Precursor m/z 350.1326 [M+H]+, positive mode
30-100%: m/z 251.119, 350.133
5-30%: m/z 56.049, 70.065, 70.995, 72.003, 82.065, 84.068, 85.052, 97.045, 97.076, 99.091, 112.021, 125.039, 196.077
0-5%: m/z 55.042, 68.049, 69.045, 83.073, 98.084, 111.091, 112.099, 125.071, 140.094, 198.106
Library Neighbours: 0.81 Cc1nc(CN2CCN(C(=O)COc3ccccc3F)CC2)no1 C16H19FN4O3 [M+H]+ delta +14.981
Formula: C17H20FN3O2S
Fragments: 251.119 C13H16FN2O2+; 112.021 C5H6NS+; 70.065 C4H8N+
Smiles: Cc1csc(CN2CCN(C(=O)COc3ccccc3F)CC2)n1
Instrument: Orbitrap ID-X, MSn scans merged into one pseudo-MS2
Collision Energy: NCE 20/30/40/60 merged
